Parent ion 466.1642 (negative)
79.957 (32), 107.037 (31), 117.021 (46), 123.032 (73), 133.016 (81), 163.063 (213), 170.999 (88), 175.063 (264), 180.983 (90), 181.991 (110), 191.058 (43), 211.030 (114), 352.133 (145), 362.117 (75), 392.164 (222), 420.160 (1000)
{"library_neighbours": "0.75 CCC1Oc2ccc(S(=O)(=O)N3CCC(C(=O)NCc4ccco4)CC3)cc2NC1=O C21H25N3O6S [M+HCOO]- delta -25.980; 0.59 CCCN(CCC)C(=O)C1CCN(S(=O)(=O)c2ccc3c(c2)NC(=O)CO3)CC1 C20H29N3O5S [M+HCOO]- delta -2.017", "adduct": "[M+HCOO]-", "formula": "C20H27N3O5S", "name": "2-ETHYL-6-{[4-(PYRROLIDINE-1-CARBONYL)PIPERIDIN-1-YL]SULFONYL}-3,4-DIHYDRO-2H-1,4-BENZOXAZIN-3-ONE", "smiles": "CCC1Oc2ccc(S(=O)(=O)N3CCC(C(=O)N4CCCC4)CC3)cc2NC1=O", "instrument": "Orbitrap ID-X", "collision_energy": "NCE 15/20/60 merged"}
